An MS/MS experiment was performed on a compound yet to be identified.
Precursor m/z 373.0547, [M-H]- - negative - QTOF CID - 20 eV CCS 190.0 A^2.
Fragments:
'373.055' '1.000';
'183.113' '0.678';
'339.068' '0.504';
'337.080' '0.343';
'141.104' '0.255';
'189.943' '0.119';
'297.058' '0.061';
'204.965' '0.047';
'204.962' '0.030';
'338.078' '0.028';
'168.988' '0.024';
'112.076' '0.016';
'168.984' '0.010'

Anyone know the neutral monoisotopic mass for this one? 374.0623
Can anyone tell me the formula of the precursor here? C16H19Cl2N2O2S-
Which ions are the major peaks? 337.080 C16H18ClN2O2S-, 204.965 C8H7Cl2S-, 189.943 C7H4Cl2S-, 183.113 C9H15N2O2-, 141.104 C7H13N2O-
Composition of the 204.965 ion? C8H7Cl2S-
Which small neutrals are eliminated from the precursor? ClH (hydrogen chloride) to 337.080
So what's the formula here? C16H20Cl2N2O2S
Rings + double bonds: 7
Functional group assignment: amide, thioether, benzene ring, piperidine, aryl chloride
Elucidated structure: CC(=O)N1CCC(NC(=O)CSCc2ccc(Cl)cc2Cl)CC1
